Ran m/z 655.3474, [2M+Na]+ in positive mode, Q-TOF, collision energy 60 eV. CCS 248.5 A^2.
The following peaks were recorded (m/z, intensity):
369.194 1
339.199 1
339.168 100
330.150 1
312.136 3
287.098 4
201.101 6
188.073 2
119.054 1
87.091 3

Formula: C18H24N2O3
Fragments: 339.168 C18H24N2NaO3+, 201.101 C12H13N2O+
Rdbe: 8
Smiles: C1(C(=O)N(C)Cc2ccc(C(=O)NC)cc2)CC12CCOCC2
